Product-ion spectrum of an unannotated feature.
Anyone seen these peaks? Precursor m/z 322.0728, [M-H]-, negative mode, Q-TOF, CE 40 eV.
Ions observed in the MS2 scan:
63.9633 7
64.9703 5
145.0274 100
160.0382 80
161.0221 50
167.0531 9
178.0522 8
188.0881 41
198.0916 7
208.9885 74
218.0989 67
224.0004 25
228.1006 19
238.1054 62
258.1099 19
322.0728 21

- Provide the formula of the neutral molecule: C13H16F3NO3S
- Top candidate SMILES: O=S(=O)(NCCC1CCCO1)c1ccc(C(F)(F)F)cc1
- Best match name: N-[2-(oxolan-2-yl)ethyl]-4-(trifluoromethyl)benzene-1-sulfonamide
